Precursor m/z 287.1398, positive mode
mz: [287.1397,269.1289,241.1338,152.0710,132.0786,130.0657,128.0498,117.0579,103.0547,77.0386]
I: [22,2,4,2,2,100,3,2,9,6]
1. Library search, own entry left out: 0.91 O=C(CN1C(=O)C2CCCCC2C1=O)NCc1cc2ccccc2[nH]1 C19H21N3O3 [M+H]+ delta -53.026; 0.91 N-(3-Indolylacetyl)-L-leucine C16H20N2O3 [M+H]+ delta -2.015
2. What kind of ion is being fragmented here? [M+H]+
3. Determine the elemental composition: C16H18N2O3
4. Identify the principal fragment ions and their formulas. 241.1338 C15H17N2O+; 130.0657 C9H8N+; 77.0386 C6H5+
5. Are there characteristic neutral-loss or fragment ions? 77.0386 = phenyl
6. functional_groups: carboxylic acid, amide, benzene ring, indole, piperidine
7. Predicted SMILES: O=C(O)C1CCCN(C(=O)Cn2ccc3ccccc32)C1
8. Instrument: Bruker timsTOF Pro 2
9. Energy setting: stepped 20/40/60 eV
10. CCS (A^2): 164.4
